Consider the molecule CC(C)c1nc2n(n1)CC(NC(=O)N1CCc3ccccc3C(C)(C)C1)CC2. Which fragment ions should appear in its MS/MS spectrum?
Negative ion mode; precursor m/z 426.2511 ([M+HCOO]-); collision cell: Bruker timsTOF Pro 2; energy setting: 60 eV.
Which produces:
123.0809	22
138.1020	8	C7H12N3-
162.1020	24	C9H12N3-
163.0991	7	C8H11N4-
163.1079	14
179.1258	15
179.1309	100	C9H15N4-
Ion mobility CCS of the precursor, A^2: 215.5
